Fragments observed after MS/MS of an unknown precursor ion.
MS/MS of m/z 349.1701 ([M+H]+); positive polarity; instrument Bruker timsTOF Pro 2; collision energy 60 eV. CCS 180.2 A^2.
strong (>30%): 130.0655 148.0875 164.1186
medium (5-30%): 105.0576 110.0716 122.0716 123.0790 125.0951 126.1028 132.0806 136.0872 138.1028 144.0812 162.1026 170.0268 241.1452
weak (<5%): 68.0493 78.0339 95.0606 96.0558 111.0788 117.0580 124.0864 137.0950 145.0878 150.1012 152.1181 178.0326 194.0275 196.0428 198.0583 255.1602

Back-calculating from [M+H]+, 349.1701 - 1.0073 yields a neutral mass of 348.1628 Da.
Elemental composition C17H24N4O2S (+2.4 ppm, RDBE 8), picked from 55 formulas within 10 ppm.
Product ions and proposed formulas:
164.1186 C9H14N3+, loss of C8H11NO2S
148.0875 C8H10N3+, loss of C9H15NO2S
138.1028 C7H12N3+, loss of C10H13NO2S
130.0655 C9H8N+, loss of C8H17N3O2S
122.0716 C6H8N3+, loss of C11H17NO2S
Likely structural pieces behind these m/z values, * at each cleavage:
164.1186 *C1CCc2nc(C(C)C)nn2C1
Best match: N-[4-(ethanesulfonyl)phenyl]-2-(propan-2-yl)-5H,6H,7H,8H-[1,2,4]triazolo[1,5-a]pyridin-6-amine (C17H24N4O2S), SMILES CCS(=O)(=O)c1ccc(NC2CCc3nc(C(C)C)nn3C2)cc1
